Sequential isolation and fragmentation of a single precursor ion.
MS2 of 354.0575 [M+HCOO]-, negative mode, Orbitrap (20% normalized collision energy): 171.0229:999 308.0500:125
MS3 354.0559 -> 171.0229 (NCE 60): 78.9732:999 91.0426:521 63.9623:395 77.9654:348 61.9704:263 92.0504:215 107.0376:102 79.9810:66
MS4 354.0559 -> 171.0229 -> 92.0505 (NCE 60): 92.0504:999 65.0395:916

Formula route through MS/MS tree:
C14H13FN3O5S- -(C8H6FNO3)-> C6H7N2O2S- -(HNO2S)-> C6H6N-
Write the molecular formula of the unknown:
C13H12FN3O3S
What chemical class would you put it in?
Benzenesulfonamides
Report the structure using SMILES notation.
NS(=O)(=O)c1ccc(NC(=O)Nc2ccc(F)cc2)cc1
